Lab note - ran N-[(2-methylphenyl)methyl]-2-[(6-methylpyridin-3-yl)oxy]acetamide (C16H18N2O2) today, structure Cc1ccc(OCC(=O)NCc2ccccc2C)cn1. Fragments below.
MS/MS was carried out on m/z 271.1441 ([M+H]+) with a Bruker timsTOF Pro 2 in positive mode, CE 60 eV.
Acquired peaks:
big peaks: 105.0706 [C8H9+], 110.0604 [C6H8NO+] | mid-size peaks: 77.0392 [C6H5+], 79.0547 [C6H7+], 80.0502 [C5H6N+], 82.0656 [C5H8N+], 94.0291 [C5H4NO+], 103.0545 [C8H7+] | small peaks: 92.0497 [C6H6N+], 122.0606 [C7H8NO+]
CCS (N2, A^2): 160.9
